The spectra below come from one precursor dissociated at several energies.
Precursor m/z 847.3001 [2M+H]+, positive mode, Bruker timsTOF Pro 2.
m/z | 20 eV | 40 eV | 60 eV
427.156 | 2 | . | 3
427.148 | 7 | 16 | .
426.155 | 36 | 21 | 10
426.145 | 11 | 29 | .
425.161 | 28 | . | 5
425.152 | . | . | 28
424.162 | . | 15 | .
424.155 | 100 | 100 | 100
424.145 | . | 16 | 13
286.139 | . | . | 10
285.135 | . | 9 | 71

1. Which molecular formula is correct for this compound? C22H22ClN5O2
2. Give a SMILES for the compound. O=C(C1CC(=O)N(c2cccc(Cl)c2)C1)N1CCCC(c2nnc3ccccn23)C1
3. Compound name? 1-(3-chlorophenyl)-4-(3-{[1,2,4]triazolo[4,3-a]pyridin-3-yl}piperidine-1-carbonyl)pyrrolidin-2-one
